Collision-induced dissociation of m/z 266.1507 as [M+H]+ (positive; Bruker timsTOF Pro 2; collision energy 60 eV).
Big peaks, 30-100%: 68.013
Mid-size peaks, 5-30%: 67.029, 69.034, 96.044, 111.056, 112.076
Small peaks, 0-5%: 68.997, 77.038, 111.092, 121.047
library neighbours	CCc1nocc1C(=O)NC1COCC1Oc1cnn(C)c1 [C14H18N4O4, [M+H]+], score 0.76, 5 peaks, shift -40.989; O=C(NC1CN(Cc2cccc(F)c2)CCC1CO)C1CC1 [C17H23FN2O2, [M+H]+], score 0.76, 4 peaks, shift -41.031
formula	C13H19N3O3
fragments	111.056 C5H7N2O+, 96.044 C5H6NO+, 69.034 C4H5O+, 68.013 C3H2NO+, 67.029 C3H3N2+
smiles	CCc1noc(C)c1C(=O)NCCNC(=O)C1CC1
